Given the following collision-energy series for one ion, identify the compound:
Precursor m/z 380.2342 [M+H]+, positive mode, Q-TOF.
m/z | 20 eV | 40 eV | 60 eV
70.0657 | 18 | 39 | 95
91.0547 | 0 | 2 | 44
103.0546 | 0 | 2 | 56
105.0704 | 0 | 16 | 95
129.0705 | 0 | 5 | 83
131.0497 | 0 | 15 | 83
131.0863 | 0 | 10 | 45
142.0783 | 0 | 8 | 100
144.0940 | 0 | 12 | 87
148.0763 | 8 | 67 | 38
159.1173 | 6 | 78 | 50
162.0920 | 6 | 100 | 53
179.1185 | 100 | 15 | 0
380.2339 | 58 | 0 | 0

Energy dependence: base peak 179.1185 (C10H15N2O+) at low CE -> 142.0783 (C11H10+) at high CE.
Question: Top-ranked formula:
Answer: C23H29N3O2
Question: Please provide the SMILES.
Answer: CNC(=O)c1cccc(CCNC(=O)N2CCCC2c2c(C)cccc2C)c1
